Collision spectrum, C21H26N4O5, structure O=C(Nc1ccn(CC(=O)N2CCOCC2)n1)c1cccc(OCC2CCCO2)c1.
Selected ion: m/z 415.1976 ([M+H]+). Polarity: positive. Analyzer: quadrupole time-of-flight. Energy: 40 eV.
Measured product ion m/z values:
397.1876 100
205.0863 51
313.1299 44
121.0288 23
282.1242 17
100.0763 14
200.0823 11
415.1976 10
300.1345 7
203.0706 5
331.1406 5
216.0771 5
284.1398 5
238.0979 4
159.0444 3
128.0711 3
85.0654 3
86.0606 2
124.0515 2
237.0984 2
Ion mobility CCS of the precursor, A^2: 211.7
